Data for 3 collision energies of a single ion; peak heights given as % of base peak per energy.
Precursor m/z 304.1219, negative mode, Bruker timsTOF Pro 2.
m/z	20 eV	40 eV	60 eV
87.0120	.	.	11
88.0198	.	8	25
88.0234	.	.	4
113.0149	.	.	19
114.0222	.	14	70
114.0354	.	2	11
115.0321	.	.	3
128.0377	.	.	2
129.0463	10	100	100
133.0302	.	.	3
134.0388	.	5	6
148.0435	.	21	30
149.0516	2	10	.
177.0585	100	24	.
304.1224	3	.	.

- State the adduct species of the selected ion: [M-H]-
- Assign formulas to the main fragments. 177.0585 C8H6FN4-
- Neutral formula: C14H16FN5O2
- Structure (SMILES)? n1(-c2ccc(C(=O)NC3CCCOC3)c(F)c2)nnnc1C
